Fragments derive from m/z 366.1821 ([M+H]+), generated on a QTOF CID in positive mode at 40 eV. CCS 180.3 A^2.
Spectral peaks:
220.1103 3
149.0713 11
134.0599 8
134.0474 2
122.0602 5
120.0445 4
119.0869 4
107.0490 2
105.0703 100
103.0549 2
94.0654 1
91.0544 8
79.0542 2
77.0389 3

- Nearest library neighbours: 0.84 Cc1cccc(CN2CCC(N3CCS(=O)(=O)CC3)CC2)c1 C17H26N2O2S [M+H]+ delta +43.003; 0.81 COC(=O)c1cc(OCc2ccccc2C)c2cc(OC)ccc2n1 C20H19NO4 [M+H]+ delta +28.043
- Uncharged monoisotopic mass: 365.1739
- Write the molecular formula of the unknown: C21H23N3O3
- Enter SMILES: COc1ccccc1-c1noc(C(C)NC(=O)CC(C)c2ccccc2)n1
